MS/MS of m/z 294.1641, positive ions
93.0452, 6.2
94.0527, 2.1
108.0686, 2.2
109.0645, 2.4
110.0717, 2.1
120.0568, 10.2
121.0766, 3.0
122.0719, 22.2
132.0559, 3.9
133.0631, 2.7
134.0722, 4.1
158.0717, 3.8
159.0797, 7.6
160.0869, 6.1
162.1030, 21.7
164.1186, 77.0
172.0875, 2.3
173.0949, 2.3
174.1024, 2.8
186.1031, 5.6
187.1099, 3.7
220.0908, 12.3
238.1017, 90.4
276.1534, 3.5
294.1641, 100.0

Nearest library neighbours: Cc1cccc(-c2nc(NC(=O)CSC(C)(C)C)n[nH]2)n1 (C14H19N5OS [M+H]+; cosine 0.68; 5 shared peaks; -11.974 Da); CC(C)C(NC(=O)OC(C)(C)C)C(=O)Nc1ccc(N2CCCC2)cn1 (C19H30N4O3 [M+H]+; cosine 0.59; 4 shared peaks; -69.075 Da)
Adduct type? [M+H]+
What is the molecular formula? C15H23N3OS
Exercise: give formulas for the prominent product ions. 238.1017 C11H16N3OS+, 164.1186 C9H14N3+, 122.0719 C6H8N3+
Structure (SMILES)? CC(C)(C)SCC(=O)Nc1cccnc1N1CCCC1
Instrument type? Bruker timsTOF Pro 2
Collision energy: 20/40/60 eV combined
CCS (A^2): 173.9
